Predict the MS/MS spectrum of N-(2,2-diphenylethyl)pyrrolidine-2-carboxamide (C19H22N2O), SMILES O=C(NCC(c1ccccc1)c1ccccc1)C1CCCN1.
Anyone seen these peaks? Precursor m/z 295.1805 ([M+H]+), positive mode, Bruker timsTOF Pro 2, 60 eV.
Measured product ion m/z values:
**+++ (> 30 %)** 70.0652
**++ (5–30 %)** 77.0390 103.0544 165.0708 166.0774
**+ (≤ 5 %)** 68.0497 153.0713 178.0784 179.0854
Ion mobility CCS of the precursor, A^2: 177.2
